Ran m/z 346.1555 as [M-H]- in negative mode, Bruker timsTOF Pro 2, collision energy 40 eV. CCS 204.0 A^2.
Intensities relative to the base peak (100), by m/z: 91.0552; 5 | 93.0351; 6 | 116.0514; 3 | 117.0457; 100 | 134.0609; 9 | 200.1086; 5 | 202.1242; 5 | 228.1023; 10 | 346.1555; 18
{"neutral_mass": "347.1634", "precursor_ion": "C21H20N3O2-", "fragments": "228.1023 C14H14NO2-, 134.0609 C8H8NO-, 117.0457 C7H5N2-", "formula": "C21H21N3O2", "rdbe": "13", "groups": "amide; nitrile; benzene ring; piperidine", "smiles": "Cc1ccccc1C(=O)N1CCC(C(=O)Nc2cccc(C#N)c2)CC1"}
